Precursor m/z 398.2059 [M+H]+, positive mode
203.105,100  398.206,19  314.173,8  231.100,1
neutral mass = 397.1977
candidate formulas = C17H28ClN7O2 (-1.7 ppm), C20H26F3N3O2 (+2.3 ppm), C23H25F2N3O (+5.2 ppm), C16H33FN3O3PS (+5.5 ppm); 73 CHNOPSFCl formulas within 10 ppm
formula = C20H26F3N3O2
smiles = Cc1noc(C2CCCCN2C(=O)C23CC4CC(C2)CC(C(F)(F)F)(C4)C3)n1
instrument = Bruker timsTOF Pro 2
collision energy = 20 eV
ccs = 188.2
